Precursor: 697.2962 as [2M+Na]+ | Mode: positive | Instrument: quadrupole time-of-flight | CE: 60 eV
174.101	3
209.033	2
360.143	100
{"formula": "C18H19N5O2", "precursor_ion": "C36H38N10NaO4+", "fragments": "360.143 C18H19N5NaO2+, 174.101 C8H13N3Na+", "smiles": "O=C(Cn1cnc2ccccc2c1=O)N1CCCC1Cn1cccn1"}
